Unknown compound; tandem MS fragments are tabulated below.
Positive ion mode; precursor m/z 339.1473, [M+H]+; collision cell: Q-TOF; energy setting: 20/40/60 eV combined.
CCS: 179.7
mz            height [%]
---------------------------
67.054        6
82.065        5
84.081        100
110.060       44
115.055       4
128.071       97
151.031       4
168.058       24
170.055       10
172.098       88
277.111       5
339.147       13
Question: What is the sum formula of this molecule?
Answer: C17H23ClN2O3
Question: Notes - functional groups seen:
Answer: alcohol; urea; benzene ring; piperidine; aryl chloride
Question: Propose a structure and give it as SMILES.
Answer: O=C(NC1CC1c1cccc(Cl)c1)N1CCCC(OCCO)C1
